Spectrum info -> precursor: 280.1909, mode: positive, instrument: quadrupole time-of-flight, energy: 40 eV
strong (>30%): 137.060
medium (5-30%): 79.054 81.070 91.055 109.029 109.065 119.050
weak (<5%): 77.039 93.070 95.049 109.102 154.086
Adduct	[M+H]+
Candidate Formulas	C16H25NO3 (+0.6 ppm), C9H25N7OS (-1.8 ppm), C13H26FNO4 (-3.4 ppm), C9H22FN7O2 (+6.2 ppm), C14H22FN5 (-8.2 ppm); 9 CHNOPSFCl formulas within 10 ppm
Formula	C16H25NO3
Smiles	C(=O)(NCC1(O)CCCC1(C)C)c1occc1C(C)C
